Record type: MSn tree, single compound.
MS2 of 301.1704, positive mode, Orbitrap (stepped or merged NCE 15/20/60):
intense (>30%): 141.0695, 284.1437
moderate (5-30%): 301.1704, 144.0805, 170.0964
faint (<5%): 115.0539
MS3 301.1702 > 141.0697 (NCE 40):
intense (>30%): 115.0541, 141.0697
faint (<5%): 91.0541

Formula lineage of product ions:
C21H21N2+ -(C10H12N2)-> C11H9+
Ion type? [M+H]+
What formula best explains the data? C21H20N2
Which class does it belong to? Benzenoids / Naphthalenes
Annotation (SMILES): c1ccc2c(CNCCc3c[nH]c4ccccc34)cccc2c1
